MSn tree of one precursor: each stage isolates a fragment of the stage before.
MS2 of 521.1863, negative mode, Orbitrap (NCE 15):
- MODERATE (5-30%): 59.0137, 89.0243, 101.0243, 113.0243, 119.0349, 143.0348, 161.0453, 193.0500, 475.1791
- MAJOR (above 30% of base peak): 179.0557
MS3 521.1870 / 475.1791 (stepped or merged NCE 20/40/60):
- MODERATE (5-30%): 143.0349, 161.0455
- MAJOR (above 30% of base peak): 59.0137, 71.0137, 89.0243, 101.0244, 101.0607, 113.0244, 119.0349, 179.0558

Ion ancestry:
C22H33O14-, minus CH2O2 gives C21H31O12-
1. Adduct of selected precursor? [M+HCOO]-
2. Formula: C21H32O12
3. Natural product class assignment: Terpenoids / Monoterpenoids / Iridoids monoterpenoids
4. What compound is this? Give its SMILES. CC(C)CC(=O)OC1OC=C(COC2OC(CO)C(O)C(O)C2O)C2C3OC3C(O)(CO)C12
5. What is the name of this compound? Kanokoside A
6. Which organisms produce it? Valeriana officinalis, Valeriana fauriei
